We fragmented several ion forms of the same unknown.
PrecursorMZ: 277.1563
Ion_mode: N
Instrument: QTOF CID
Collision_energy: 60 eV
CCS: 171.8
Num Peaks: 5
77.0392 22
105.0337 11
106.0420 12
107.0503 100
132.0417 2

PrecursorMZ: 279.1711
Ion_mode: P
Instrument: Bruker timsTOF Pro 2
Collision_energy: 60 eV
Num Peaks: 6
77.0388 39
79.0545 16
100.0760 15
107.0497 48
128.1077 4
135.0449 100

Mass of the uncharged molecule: 278.1636 from 277.1563 as [M-H]-; 278.1638 from 279.1711 as [M+H]+.
Formula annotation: C15H22N2O3. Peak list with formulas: from the [M-H]- precursor, 107.0503 C7H7O-, 106.0420 C7H6O-, 105.0337 C7H5O-, 77.0392 C6H5-. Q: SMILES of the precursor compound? Cc1ccc(O)c(C(=O)NCCCN2CCOCC2)c1.
